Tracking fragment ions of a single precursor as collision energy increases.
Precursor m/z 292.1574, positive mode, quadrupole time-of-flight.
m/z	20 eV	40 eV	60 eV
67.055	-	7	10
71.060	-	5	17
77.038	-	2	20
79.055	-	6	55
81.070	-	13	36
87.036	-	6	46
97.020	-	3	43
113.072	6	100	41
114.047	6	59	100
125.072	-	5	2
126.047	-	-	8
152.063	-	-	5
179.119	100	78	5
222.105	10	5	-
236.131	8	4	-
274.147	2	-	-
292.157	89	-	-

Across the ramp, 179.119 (C10H15N2O+) is the base peak at the low end and 114.047 (C4H5FN3+) at the high end.
What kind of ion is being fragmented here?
[M+H]+
Peak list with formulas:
179.119 C10H15N2O+; 114.047 C4H5FN3+; 113.072 C5H9N2O+; 97.020 C4H2FN2+; 81.070 C6H9+; 79.055 C6H7+; 77.038 C6H5+; 71.060 C3H7N2+
Chemical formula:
C14H18FN5O
Proposed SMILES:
CCc1nnc(CC2CCC(Nc3ncc(F)cn3)C2)o1
Name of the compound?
N-[(1S,3R)-3-[(5-ethyl-1,3,4-oxadiazol-2-yl)methyl]cyclopentyl]-5-fluoropyrimidin-2-amine
